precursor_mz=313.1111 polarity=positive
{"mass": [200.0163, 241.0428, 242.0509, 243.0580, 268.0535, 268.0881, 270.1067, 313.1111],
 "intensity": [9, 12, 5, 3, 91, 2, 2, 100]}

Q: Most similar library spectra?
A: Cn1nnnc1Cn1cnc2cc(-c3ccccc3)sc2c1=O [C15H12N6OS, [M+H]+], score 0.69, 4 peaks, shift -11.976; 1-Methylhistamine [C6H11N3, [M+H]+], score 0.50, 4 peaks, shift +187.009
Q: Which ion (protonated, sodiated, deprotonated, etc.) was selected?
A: [M+H]+
Q: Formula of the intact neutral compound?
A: C16H16N4OS
Q: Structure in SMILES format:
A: Cc1nc2sc(-c3ccccc3)cc2c(=O)n1N=CN(C)C
Q: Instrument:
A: Orbitrap ID-X
Q: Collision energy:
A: NCE 20%
